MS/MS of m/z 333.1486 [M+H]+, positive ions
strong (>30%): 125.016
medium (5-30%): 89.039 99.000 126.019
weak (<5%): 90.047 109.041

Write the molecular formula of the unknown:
C17H21ClN4O
Q: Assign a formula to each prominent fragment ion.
125.016 C7H6Cl+, 90.047 C7H6+, 89.039 C7H5+
Which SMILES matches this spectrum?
Cn1nccc1C(=O)NC1CCN(Cc2ccc(Cl)cc2)CC1
Instrument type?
Bruker timsTOF Pro 2
Energy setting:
60 eV
CCS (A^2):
179.5
